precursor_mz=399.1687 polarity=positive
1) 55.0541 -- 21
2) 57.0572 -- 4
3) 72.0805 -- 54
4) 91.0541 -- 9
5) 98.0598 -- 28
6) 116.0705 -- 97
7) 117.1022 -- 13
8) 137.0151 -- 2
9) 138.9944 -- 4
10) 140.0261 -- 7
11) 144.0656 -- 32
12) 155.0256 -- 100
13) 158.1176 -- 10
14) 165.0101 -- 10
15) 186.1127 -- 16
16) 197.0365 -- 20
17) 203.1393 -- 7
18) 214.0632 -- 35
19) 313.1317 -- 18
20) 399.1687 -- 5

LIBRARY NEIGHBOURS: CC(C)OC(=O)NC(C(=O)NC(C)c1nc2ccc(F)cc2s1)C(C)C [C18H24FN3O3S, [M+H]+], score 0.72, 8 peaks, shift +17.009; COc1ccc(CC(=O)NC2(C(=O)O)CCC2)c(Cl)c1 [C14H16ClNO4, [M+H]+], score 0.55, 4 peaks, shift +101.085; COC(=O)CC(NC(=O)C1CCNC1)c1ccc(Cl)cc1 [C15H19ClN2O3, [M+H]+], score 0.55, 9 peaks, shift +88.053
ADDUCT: [M+H]+
NEUTRAL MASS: 398.1608
FORMULA: C19H27ClN2O5
DIAGNOSTIC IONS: 72.0805 = valine immonium
CLASS: Peptidomimetics / Hybrid peptides
GROUPS: ester, amide, methoxy, carbamate, benzene ring, aryl chloride
SMILES: COC(=O)CC(NC(=O)C(NC(=O)OC(C)C)C(C)C)c1ccc(Cl)cc1
NAME: (S,S)-Valifenalate
INSTRUMENT: Orbitrap ID-X, MSn scans merged into one pseudo-MS2
COLLISION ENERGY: stepped or merged NCE 15/20/40/60
